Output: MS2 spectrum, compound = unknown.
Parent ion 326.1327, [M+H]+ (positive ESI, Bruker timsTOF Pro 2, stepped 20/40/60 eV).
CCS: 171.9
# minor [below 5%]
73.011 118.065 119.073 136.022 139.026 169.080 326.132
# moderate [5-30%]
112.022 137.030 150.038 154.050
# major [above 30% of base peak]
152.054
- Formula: C18H19N3OS
- Top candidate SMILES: Cc1cnc(C(NC(=O)CCc2ccc(C#N)cc2)C2CC2)s1
